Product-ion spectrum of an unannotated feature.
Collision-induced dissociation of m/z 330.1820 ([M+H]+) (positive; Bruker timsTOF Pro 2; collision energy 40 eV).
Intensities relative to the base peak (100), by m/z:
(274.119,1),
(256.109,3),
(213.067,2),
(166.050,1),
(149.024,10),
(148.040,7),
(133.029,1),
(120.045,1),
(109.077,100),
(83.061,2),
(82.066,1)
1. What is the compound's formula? C18H23N3O3
2. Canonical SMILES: Cc1nn(C(C)(C)C)cc1C(C)NC(=O)c1cccc(C(=O)O)c1
